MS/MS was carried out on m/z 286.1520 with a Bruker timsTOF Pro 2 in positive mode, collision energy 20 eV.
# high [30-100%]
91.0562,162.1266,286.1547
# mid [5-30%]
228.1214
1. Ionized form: [M+Na]+
2. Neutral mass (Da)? 263.1634
3. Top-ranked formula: C14H21N3O2
4. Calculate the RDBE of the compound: 6
5. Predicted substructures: amide, imide, aniline nitrogen, urea, benzene ring
6. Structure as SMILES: CNC(=O)NC(=O)CN(c1ccccc1C)C(C)C
